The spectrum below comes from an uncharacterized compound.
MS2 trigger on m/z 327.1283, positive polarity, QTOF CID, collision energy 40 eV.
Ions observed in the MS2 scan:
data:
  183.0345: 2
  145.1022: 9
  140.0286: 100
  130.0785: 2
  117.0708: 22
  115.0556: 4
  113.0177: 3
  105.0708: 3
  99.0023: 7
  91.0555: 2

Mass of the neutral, [M+H]+ basis: 327.1283 - 1.0073 = 326.1210 Da
Note: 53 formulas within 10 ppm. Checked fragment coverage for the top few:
C14H19FN4O2S -0.8 ppm, 100%
C12H13F3N8 -1.5 ppm, 100%
C17H18N4OS +2.7 ppm, 100%
C9H14F4N8O -5.0 ppm, 100%
C14H22N4OS2 -7.6 ppm, 100%
NOTE: C17H18N4OS and C12H13F3N8 tie on coverage -> reporting C17H18N4OS (+2.7 ppm, RDBE 11)
Working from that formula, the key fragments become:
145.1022 C11H13+, loss of C6H6N4OS
140.0286 C5H6N3S+, loss of C12H13NO
117.0708 C9H9+, loss of C8H10N4OS
115.0556 C9H7+, loss of C8H12N4OS
The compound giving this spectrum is 1-(4-cyano-3-methyl-1,2-thiazol-5-yl)-3-[1-(2-methylphenyl)cyclobutyl]urea, C17H18N4OS, SMILES Cc1ccccc1C1(NC(=O)Nc2snc(C)c2C#N)CCC1.
Remember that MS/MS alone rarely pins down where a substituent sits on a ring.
